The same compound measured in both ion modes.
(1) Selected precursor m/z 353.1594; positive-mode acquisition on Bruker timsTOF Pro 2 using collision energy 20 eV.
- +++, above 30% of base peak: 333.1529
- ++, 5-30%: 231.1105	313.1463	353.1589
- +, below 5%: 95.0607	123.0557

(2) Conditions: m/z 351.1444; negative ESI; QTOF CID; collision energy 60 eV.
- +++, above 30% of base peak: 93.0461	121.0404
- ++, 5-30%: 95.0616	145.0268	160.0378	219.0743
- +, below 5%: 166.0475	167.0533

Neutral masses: 352.1521 from 353.1594 as [M+H]+; 352.1517 from 351.1444 as [M-H]-.
Question: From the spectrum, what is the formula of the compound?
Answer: C17H19F3N4O
Question: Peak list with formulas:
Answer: from the [M-H]- precursor, 219.0743 C12H9F2N2-, 160.0378 C7H5F3N-, 121.0404 C6H5N2O-, 95.0616 C5H7N2-, 93.0461 C5H5N2-
Question: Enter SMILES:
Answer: Cc1cc(CC(=O)N2CCN(c3ccc(C(F)(F)F)cc3)CC2)n[nH]1
Question: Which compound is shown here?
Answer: 2-(5-methyl-1H-pyrazol-3-yl)-1-{4-[4-(trifluoromethyl)phenyl]piperazin-1-yl}ethan-1-one
